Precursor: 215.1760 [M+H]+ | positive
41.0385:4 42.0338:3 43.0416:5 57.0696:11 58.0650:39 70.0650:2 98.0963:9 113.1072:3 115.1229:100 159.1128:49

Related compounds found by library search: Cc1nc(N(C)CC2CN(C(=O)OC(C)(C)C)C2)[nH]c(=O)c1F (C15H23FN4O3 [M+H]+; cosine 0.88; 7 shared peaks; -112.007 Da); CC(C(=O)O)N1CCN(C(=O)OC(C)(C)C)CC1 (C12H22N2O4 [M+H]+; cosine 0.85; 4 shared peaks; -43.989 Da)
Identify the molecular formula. C11H22N2O2
Can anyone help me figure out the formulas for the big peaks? 159.1128 C7H15N2O2+; 115.1229 C6H15N2+; 58.0650 C3H8N+
Which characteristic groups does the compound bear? secondary amine; carbamate; piperazine
Enter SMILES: C1(C)CNC(C)CN1C(=O)OC(C)(C)C
Which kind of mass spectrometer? Orbitrap ID-X, MSn scans merged into one pseudo-MS2
Which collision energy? NCE 15/20/40/60 merged
